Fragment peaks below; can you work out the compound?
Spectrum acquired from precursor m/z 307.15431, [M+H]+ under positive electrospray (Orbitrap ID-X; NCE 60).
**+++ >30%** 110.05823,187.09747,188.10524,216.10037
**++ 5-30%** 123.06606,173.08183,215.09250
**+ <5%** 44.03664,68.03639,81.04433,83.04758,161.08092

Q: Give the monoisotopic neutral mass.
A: 306.1481
Q: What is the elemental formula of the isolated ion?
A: C18H19N4O+
Q: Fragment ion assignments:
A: 216.10037 C11H12N4O+; 188.10524 C10H12N4+; 110.05823 C4H6N4+
Q: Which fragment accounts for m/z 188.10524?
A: C10H12N4+
Q: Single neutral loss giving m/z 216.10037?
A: C7H7
Q: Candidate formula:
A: C18H18N4O
Q: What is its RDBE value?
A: 12
Q: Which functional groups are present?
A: aniline nitrogen; benzene ring; pyrimidine
Q: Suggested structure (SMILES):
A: Nc1ncc(Cc2ccc(OCc3ccccc3)cc2)c(N)n1
